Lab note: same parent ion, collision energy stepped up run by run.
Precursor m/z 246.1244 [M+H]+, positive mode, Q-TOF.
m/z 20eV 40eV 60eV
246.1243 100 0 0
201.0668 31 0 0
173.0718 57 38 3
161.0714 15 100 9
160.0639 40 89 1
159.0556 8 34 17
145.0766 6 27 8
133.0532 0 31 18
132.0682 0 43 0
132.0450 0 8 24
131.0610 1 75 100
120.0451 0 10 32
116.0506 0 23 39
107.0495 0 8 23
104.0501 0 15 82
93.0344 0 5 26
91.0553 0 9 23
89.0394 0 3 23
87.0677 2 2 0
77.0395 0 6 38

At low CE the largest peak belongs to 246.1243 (C13H16N3O2+); by high CE, 131.0610 (C8H7N2+) is largest.
FRAGMENTS: 201.0668 C11H9N2O2+, 173.0718 C10H9N2O+, 161.0714 C9H9N2O+, 160.0639 C9H8N2O+, 159.0556 C9H7N2O+, 145.0766 C9H9N2+, 133.0532 C8H7NO+, 132.0682 C8H8N2+
FORMULA: C13H15N3O2
SMILES: CCNC(=O)COc1ccc(-n2cccn2)cc1
